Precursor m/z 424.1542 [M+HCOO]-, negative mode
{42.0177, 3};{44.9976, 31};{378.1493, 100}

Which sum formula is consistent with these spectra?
C18H25N3O4S
Annotate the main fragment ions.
378.1493 C18H24N3O4S-
Elucidated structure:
c1ccc(C(=O)NCC(=O)N2CCN(C3CCS(=O)(=O)CC3)CC2)cc1
Which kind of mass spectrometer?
Orbitrap ID-X
Collision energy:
NCE 15
